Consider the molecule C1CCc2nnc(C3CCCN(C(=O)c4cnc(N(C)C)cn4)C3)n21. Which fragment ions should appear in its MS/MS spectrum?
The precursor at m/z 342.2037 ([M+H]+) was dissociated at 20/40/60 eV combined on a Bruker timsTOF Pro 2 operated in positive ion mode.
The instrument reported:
{"data": [[80.0376, 16.6, "C4H4N2+"], [95.0609, 66.6], [122.0718, 18.9, "C6H8N3+"], [150.0665, 61.4, "C7H8N3O+"], [176.1186, 8.3, "C10H14N3+"], [219.1241, 3.9, "C11H15N4O+"], [342.2044, 100.0, "C17H24N7O+"]]}
Collision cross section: 185.4
